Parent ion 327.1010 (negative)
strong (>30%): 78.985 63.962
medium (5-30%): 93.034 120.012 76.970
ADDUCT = [M-H]-
CANDIDATE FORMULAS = C12H17ClF4N4 (+1.5 ppm), C17H17ClN4O (-2.5 ppm), C14H20N2O5S (-3.1 ppm); 35 CHNOPSFCl formulas within 5 ppm
FORMULA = C14H20N2O5S
SMILES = CS(=O)(=O)N1CCN(CCOc2cccc(C(=O)O)c2)CC1
INSTRUMENT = Orbitrap ID-X
COLLISION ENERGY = 45% (normalized)
